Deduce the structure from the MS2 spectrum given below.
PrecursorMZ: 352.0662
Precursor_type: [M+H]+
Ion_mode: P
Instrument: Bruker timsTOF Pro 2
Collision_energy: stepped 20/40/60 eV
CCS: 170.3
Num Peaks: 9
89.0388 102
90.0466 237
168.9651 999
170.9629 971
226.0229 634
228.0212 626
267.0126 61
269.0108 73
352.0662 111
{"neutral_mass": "351.0582", "formula": "C15H18BrN3O2", "smiles": "Cc1cc(NC(=O)C(C)N(C)Cc2ccccc2Br)on1"}
